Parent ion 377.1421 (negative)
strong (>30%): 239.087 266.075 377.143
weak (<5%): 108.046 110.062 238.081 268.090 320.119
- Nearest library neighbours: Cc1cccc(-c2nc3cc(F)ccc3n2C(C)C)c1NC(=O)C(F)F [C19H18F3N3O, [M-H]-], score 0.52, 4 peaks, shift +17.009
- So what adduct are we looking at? [M-H]-
- Identify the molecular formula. C21H19FN4O2
- Predicted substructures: amide; nitrile; benzene ring; imidazole; aryl fluoride
- Connectivity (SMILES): N#CC1(C(=O)Nc2ccc3[nH]c(Cc4ccc(F)cc4)nc3c2)CCOCC1
- Assigned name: 4-cyano-N-{2-[(4-fluorophenyl)methyl]-1H-1,3-benzodiazol-5-yl}oxane-4-carboxamide
- Which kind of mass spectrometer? Bruker timsTOF Pro 2
- Collision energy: 40 eV
- Collision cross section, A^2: 201.8
